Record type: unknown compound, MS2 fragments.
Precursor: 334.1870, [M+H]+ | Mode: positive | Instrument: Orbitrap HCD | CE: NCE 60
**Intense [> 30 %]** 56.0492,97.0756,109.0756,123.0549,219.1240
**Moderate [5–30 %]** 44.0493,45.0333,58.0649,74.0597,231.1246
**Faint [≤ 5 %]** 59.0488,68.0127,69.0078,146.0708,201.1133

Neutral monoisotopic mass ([M+H]+): 334.1870 - 1.0073 = 333.1797 Da
Entry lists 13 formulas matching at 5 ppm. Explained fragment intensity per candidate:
C16H23N5O3 -1.1 ppm, 100%
C11H24ClN9O +1.5 ppm, 83%
C10H24N9O2P +2.0 ppm, 99%
C13H24FN5O4 -4.5 ppm, 81%
Fragment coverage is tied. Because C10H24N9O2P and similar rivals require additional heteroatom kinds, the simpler C16H23N5O3 is chosen (-1.1 ppm; RDBE 8).
Breaking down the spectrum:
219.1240 C11H15N4O+, loss of C5H9NO2
123.0549 C6H7N2O+, loss of C10H17N3O2
109.0756 C6H9N2+, loss of C10H15N3O3
97.0756 C5H9N2+, loss of C11H15N3O3
74.0597 C3H8NO+, loss of C13H16N4O2
56.0492 C3H6N+, loss of C13H18N4O3
45.0333 C2H5O+, loss of C14H19N5O2
Solution: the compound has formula C16H23N5O3 and SMILES C(C)c1cc(=O)n(CC(=O)NCCOC)c(-n2nc(C)cc2C)n1.
